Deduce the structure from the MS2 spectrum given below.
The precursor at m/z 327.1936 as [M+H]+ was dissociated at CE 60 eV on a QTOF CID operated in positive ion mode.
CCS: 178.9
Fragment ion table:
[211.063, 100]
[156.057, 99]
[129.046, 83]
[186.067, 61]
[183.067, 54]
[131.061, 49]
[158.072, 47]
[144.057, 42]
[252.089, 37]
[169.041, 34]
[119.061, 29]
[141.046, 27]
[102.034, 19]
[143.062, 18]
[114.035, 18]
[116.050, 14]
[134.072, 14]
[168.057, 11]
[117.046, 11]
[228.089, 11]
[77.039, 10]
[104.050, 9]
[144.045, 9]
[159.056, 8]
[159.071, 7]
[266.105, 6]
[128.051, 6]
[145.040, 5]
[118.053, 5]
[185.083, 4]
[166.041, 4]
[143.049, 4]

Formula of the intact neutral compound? C17H22N6O
Can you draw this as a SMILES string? CC(C)CC(CN)Nc1nc2c(cnn2-c2ccccc2)c(=O)[nH]1
